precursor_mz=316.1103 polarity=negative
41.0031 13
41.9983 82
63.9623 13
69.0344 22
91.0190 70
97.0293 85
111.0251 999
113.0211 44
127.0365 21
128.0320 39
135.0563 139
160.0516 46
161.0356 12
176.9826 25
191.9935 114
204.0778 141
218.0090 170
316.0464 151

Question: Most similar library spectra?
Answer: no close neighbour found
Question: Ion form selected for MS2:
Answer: [M-H]-
Question: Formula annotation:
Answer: C16H16FN3O3
Question: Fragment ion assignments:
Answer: 204.0778 C10H10N3O2-, 160.0516 C8H6N3O-, 135.0563 C7H7N2O-, 111.0251 C6H4FO-, 91.0190 C6H3O-, 41.9983 CNO-
Question: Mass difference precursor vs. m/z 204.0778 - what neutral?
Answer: C6H5FO
Question: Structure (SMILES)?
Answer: NC(=O)c1cccc(NC(=O)NCCOc2ccc(F)cc2)c1
Question: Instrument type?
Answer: Orbitrap ID-X
Question: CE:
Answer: stepped or merged NCE 20/30/60
